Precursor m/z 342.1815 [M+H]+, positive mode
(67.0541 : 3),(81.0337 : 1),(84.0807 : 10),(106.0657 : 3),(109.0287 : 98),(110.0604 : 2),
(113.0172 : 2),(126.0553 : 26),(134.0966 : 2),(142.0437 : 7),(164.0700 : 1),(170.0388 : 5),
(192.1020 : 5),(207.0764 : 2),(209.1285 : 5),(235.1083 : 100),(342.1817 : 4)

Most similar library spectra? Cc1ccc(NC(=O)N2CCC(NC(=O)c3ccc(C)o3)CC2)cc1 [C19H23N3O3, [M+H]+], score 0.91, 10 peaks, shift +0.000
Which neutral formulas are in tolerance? C19H23N3O3 (+0.8 ppm), C12H23N9OS (-1.2 ppm), C13H28ClN3O5 (+7.3 ppm), C7H20F5N9O (+9.2 ppm), C16H33Cl2NS (+9.2 ppm); 42 CHNOPSFCl formulas within 10 ppm
Give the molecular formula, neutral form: C19H23N3O3
What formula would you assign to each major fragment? 235.1083 C12H15N2O3+; 126.0553 C6H8NO2+; 109.0287 C6H5O2+
Detected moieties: amide; urea; benzene ring; piperidine; furan
Structure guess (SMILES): C1CC(NC(=O)c2occc2C)CCN1C(=O)Nc1ccc(C)cc1
Instrument: Bruker timsTOF Pro 2
Collision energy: stepped 20/40/60 eV
CCS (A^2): 185.1
